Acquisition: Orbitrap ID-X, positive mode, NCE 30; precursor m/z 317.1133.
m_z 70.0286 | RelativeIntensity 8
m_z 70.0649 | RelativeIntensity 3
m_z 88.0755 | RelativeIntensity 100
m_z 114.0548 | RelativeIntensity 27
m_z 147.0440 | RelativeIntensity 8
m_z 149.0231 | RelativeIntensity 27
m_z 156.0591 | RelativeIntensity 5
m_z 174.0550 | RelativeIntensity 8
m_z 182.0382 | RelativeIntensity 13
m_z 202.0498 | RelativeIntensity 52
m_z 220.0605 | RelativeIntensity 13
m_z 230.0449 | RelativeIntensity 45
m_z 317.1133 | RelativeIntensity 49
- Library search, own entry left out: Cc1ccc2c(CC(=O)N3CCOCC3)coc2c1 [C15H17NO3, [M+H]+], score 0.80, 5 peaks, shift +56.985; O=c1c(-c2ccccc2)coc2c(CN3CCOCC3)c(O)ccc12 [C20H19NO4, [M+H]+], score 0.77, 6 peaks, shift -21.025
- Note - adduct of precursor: [M+H]+
- what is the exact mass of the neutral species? 316.1059
- Which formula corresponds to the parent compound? C16H16N2O5
- Label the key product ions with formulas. 230.0449 C12H8NO4+, 202.0498 C11H8NO3+, 114.0548 C5H8NO2+, 88.0755 C4H10NO+, 70.0286 C3H4NO+
- How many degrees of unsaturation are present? 10
- Structure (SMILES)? O=C(Cc1cc(-c2ccc3c(c2)OCO3)on1)N1CCOCC1
